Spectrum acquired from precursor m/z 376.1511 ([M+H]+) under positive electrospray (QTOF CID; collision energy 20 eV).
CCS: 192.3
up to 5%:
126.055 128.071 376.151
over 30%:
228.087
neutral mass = 375.1430
formula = C18H21N3O6
smiles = COc1ccc(-c2noc(CCC(=O)N3CCOC(CC(=O)O)C3)n2)cc1
name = 2-(4-{3-[3-(4-methoxyphenyl)-1,2,4-oxadiazol-5-yl]propanoyl}morpholin-2-yl)acetic acid
